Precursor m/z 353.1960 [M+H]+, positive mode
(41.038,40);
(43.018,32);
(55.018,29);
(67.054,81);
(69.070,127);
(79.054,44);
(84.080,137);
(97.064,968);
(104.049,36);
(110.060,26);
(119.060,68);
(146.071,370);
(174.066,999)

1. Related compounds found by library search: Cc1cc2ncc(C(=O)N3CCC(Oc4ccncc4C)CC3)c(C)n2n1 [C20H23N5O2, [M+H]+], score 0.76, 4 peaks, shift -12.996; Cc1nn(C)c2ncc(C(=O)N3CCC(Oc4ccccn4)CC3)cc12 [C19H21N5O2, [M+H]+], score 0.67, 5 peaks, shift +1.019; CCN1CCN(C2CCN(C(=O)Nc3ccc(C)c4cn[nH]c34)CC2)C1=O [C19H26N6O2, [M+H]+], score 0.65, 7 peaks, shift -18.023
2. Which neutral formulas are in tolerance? C12H28N6O4S (-1.6 ppm), C20H24N4O2 (-3.4 ppm), C20H29FO2S (+4.2 ppm); 22 CHNOPSFCl formulas within 5 ppm
3. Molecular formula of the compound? C20H24N4O2
4. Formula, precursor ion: C20H25N4O2+
5. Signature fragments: 84.080 = tetrahydropyridinium (piperidine type)
6. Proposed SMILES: O(c1ncc(-c2ccncc2)cn1)C1CCN(C(=O)C2CC2(C)C)CC1
7. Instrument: Orbitrap ID-X
8. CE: 60% (normalized)
